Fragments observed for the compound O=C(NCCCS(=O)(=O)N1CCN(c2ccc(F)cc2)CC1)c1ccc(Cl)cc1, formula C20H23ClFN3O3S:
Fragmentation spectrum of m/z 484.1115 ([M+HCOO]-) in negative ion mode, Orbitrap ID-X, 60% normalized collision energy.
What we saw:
44.998, 9 / 63.962, 22 (O2S-) / 64.970, 100 (HO2S-) / 67.030, 2 / 154.006, 35 / 179.098, 4 / 243.060, 12
